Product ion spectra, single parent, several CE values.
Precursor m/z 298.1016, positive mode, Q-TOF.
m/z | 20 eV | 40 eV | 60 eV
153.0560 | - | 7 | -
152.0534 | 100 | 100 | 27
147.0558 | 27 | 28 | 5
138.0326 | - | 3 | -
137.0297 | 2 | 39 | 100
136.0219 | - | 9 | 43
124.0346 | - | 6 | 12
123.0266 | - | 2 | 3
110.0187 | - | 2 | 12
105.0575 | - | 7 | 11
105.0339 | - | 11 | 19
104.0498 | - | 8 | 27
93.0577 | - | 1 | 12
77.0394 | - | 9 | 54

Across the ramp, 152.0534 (C8H10NS+) is the base peak at the low end and 137.0297 (C7H7NS+) at the high end.
Anyone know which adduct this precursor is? [M+H]+
MS2 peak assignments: 152.0534 C8H10NS+, 147.0558 C8H7N2O+, 137.0297 C7H7NS+, 136.0219 C7H6NS+, 124.0346 C7H8S+, 110.0187 C6H6S+, 105.0575 C7H7N+, 104.0498 C7H6N+
MolecularFormula: C16H15N3OS
Output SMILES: n1nc(CNc2cccc(SC)c2)oc1-c1ccccc1
